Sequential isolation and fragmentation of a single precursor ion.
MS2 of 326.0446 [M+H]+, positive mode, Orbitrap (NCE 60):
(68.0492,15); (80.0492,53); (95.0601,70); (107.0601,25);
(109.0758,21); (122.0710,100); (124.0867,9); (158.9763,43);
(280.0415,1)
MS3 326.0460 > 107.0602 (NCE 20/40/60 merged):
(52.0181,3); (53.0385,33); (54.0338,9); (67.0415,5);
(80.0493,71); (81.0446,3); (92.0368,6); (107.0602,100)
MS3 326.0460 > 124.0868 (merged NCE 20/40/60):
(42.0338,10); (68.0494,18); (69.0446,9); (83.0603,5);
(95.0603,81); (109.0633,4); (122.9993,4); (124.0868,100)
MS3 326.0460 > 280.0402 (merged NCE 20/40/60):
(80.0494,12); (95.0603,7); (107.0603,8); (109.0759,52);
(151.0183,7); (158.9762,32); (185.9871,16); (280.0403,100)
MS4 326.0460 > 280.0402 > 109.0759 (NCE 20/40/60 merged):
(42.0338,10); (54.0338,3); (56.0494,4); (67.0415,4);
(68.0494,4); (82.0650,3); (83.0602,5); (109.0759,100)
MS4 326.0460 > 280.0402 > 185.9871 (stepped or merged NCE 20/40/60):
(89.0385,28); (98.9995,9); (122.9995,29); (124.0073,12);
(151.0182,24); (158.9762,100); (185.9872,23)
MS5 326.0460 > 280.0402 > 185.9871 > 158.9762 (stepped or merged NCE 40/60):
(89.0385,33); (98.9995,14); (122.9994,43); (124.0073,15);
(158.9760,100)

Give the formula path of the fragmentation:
C14H14Cl2N3O2+ -(C8H7Cl2NO2)-> C6H7N2+
C14H14Cl2N3O2+ -(C8H4Cl2O2)-> C6H10N3+
C14H14Cl2N3O2+ -(CH2O2)-> C13H12Cl2N3+ -(C7H3Cl2N)-> C6H9N2+
C14H14Cl2N3O2+ -(CH2O2)-> C13H12Cl2N3+ -(C5H6N2)-> C8H6Cl2N+ -(CHN)-> C7H5Cl2+
FORMULA: C14H13Cl2N3O2
SMILES: O=C(C(O)c1cc(Cl)cc(Cl)c1)N1CCc2[nH]ncc2C1
